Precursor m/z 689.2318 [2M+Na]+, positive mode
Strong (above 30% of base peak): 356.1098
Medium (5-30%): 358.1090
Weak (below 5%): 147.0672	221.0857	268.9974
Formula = C18H20FNO2S
Instrument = Bruker timsTOF Pro 2
Collision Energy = stepped 20/40/60 eV
Ccs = 241.5
